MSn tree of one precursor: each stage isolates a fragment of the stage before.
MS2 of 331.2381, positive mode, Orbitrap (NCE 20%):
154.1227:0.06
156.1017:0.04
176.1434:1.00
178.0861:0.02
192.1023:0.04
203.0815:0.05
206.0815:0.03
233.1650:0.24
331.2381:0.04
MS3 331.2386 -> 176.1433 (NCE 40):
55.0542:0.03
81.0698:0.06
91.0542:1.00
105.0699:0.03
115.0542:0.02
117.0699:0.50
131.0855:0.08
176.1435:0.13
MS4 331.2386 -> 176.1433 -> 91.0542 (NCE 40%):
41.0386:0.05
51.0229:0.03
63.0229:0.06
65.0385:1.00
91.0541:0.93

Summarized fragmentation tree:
C20H31N2O2+ -(C8H13NO2)-> C12H18N+ -(C5H11N)-> C7H7+
{"adduct": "[M+H]+", "formula": "C20H30N2O2", "smiles": "CC(C)(C)CC(=O)NCC(=O)N1CCCC1CCc1ccccc1"}
